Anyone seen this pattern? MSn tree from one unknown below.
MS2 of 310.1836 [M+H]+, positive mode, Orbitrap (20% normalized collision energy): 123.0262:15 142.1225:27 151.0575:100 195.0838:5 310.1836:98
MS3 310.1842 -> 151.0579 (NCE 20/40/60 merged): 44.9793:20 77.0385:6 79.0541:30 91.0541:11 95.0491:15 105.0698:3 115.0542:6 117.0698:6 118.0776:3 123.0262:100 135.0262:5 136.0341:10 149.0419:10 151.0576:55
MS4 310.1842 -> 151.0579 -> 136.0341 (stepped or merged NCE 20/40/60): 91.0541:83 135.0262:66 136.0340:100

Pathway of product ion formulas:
C17H28NO2S+ -(C8H17NO2)-> C9H11S+ -(CH3)-> C8H8S+
FORMULA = C17H27NO2S
SMILES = Cc1ccc(SCCOCCN2CC(C)OC(C)C2)cc1
